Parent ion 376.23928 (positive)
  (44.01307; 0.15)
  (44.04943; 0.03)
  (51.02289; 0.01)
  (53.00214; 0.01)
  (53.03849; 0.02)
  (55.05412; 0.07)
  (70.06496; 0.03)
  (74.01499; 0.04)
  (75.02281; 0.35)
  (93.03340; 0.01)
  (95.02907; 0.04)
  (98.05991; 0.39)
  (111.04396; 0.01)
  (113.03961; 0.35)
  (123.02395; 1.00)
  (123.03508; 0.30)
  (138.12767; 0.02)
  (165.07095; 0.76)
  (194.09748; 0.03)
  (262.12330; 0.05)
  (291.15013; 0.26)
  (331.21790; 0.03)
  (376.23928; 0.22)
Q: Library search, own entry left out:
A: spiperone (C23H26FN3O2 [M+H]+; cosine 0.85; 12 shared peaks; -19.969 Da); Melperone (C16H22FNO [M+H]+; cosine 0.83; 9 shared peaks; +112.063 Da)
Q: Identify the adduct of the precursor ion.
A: [M+H]+
Q: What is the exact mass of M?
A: 375.2322
Q: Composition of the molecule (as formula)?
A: C21H30FN3O2
Q: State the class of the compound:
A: Carbonyl compounds
Q: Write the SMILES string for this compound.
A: NC(=O)C1(N2CCCCC2)CCN(CCCC(=O)c2ccc(F)cc2)CC1
Q: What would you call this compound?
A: Pipamperone
Q: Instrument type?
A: Orbitrap ID-X, MSn scans merged into one pseudo-MS2
Q: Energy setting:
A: NCE 20/30/40/60 merged
